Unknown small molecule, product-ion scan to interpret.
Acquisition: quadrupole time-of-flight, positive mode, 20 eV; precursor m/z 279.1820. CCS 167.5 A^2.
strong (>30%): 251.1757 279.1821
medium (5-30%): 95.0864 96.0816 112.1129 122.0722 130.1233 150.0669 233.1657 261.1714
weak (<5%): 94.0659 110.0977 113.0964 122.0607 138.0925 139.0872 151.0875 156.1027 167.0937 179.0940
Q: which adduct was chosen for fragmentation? [M+H]+
What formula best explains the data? C14H22N4O2
Candidate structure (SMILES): CCC1(CO)CCCN1C(=O)C1CCc2[nH]nnc2C1
